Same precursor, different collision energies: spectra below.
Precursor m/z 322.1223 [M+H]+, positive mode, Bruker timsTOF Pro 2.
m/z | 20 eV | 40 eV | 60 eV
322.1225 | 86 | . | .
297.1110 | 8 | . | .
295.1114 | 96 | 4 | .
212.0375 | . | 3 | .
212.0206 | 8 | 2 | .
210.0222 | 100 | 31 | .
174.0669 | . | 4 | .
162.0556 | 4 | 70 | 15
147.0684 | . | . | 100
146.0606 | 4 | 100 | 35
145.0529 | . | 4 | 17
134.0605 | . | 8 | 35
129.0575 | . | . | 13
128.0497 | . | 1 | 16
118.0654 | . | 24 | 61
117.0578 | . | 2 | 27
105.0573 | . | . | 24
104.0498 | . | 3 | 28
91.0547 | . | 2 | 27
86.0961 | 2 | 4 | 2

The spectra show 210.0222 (C9H8NO3S+) as the strongest signal at low energy, with 147.0684 (C9H9NO+) taking its place at high energy.
Can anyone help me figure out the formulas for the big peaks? 295.1114 C14H19N2O3S+; 210.0222 C9H8NO3S+; 147.0684 C9H9NO+; 146.0606 C9H8NO+; 145.0529 C9H7NO+; 134.0605 C8H8NO+; 129.0575 C9H7N+; 128.0497 C9H6N+. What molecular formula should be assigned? C15H19N3O3S. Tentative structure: c1cc2c(cc1S(=O)(=O)NC(C#N)C(C)(C)C)CCC(=O)N2.
